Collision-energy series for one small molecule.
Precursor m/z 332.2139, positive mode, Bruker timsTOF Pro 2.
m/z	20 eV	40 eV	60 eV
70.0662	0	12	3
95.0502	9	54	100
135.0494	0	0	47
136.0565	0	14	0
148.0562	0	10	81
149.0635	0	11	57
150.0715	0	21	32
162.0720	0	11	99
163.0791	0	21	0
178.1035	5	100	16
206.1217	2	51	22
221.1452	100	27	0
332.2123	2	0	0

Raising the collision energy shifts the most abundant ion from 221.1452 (C13H18FN2+) to 95.0502 (C6H7O+).
{"adduct": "[M+H]+", "fragments": "221.1452 C13H18FN2+, 206.1217 C12H15FN2+, 178.1035 C11H13FN+, 163.0791 C10H10FN+, 162.0720 C10H9FN+, 150.0715 C9H9FN+, 149.0635 C9H8FN+, 148.0562 C9H7FN+", "formula": "C19H26FN3O", "smiles": "c1cc(N2CCN(C)CC2)c(C(C)NCc2ccc(C)o2)cc1F"}
